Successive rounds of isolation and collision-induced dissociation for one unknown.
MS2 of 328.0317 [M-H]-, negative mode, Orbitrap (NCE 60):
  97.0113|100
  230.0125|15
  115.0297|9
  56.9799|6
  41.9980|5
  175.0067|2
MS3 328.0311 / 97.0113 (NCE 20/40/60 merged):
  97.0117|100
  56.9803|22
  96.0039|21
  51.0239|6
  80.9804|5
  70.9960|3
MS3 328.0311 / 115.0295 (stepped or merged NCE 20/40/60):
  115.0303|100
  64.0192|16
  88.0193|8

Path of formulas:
C16H11ClN3OS-, minus C11H6ClN3O gives C5H5S-
{"formula": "C16H12ClN3OS", "smiles": "Cc1ccc(C(=O)Nc2cnc(-c3cccc(Cl)c3)nc2)s1", "name": "N-[2-(3-chlorophenyl)pyrimidin-5-yl]-5-methylthiophene-2-carboxamide"}
